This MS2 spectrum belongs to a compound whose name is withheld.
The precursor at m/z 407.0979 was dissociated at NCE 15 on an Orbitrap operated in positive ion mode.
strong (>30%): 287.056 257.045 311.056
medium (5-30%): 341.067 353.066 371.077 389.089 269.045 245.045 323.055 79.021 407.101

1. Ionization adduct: [M+H]+
2. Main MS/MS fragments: 353.066 C19H13O7+; 341.067 C18H13O7+; 311.056 C17H11O6+; 287.056 C15H11O6+; 257.045 C14H9O5+
3. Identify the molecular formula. C19H18O10
4. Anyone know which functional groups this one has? phenol, alcohol, benzene ring
5. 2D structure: O=c1c2cc(O)ccc2oc2c(C3OC(CO)C(O)C(O)C3O)c(O)cc(O)c12
6. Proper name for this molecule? Lancerin
7. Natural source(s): Polygala tenuifolia, Polygala caudata and 2 more
